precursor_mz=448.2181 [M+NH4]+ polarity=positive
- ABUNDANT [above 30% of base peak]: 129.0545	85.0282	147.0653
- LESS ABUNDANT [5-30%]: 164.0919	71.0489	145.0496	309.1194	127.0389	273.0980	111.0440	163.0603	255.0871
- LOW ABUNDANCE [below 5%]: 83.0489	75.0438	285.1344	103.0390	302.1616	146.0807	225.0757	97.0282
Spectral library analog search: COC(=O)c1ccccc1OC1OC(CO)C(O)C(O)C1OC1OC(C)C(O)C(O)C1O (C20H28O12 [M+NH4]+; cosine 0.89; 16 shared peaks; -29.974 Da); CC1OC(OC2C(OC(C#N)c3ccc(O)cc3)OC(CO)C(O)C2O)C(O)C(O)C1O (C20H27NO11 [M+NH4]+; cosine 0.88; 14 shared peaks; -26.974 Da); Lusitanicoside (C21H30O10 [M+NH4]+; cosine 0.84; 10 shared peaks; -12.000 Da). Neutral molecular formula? C20H30O10. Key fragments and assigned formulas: 147.0653 C6H11O4+, 129.0545 C6H9O3+, 85.0282 C4H5O2+. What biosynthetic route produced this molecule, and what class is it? Shikimates and Phenylpropanoids > Phenylethanoids (C6-C2). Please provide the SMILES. C1(COC2OC(C)C(O)C(O)C2O)OC(OCCc2ccccc2)C(O)C(O)C1O. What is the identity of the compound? 2-Phenylethyl D-rutinoside. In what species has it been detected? Atractylodes lancea, Atractylodes japonica. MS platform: Orbitrap ID-X. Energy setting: 20% (normalized).
